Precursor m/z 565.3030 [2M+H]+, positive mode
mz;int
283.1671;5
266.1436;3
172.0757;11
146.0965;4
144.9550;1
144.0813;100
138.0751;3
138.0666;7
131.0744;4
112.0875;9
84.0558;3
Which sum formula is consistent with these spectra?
C16H18N4O
Key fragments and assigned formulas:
172.0757 C11H10NO+; 146.0965 C10H12N+; 144.0813 C10H10N+; 138.0666 C6H8N3O+; 131.0744 C9H9N+; 112.0875 C5H10N3+; 84.0558 C3H6N3+
Write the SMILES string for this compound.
CCc1cc(NC(=O)Cc2cn(C)c3ccccc23)[nH]n1
MS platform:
Bruker timsTOF Pro 2
Energy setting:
60 eV
CCS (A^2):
251.1
